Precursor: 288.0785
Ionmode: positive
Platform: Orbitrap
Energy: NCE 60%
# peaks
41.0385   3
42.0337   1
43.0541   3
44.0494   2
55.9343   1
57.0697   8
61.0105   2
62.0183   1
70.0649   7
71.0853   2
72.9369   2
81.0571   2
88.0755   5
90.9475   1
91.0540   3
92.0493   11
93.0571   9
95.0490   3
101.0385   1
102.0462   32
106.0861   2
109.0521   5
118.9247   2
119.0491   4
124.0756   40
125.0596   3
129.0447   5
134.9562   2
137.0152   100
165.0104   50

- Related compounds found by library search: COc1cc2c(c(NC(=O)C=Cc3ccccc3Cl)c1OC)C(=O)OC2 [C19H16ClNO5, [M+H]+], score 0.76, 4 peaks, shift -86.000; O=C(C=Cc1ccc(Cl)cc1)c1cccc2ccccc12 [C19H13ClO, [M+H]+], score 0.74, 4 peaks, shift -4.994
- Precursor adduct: [M+H]+
- Write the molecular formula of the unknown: C16H14ClNO2
- Characteristic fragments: 91.0540 = benzyl/tropylium
- Hydrogen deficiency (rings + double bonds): 10
- Superclass/class: Cinnamic acids and derivatives / Cinnamic acid amides
- Structure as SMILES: C(=Cc1ccc(Cl)cc1)C(=O)Nc1cccc(OC)c1
